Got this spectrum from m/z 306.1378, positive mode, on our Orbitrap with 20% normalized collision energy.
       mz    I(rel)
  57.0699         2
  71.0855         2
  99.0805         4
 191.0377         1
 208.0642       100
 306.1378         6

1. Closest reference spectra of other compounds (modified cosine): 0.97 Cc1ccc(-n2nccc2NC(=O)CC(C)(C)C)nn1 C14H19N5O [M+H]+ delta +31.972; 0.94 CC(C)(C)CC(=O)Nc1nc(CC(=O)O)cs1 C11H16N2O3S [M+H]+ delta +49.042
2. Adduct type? [M+H]+
3. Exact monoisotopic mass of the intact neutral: 305.1297
4. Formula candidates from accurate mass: C13H21ClFN3O2 (-0.4 ppm), C14H19N5OS (-1.7 ppm), C11H17F2N5O3 (+1.9 ppm), C13H23NO5S (+2.7 ppm), C9H22F2N3O4P (-3.5 ppm); 14 CHNOPSFCl formulas within 5 ppm
5. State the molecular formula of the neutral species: C13H23NO5S
6. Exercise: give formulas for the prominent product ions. 208.0642 C7H14NO4S+; 99.0805 C6H11O+
7. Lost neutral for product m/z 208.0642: C6H10O
8. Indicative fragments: 57.0699 = butyl cation
9. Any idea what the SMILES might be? COC(=O)C1(CNC(=O)CC(C)(C)C)CC1S(C)(=O)=O
10. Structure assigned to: rac-methyl (1R,2R)-1-[(3,3-dimethylbutanamido)methyl]-2-methanesulfonylcyclopropane-1-carboxylate
